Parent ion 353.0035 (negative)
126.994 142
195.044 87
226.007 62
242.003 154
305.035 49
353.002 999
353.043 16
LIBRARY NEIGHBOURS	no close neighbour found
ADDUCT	[M-H]-
FORMULA	C19H11ClO3S
FRAGMENTS	242.003 C13H6O3S-; 226.007 C13H6O2S-; 195.044 C13H7O2-
SMILES	O=C1C([S+]([O-])c2ccc(Cl)cc2)=C(O)c2cccc3cccc1c23
INSTRUMENT	Orbitrap ID-X
COLLISION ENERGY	NCE 20%
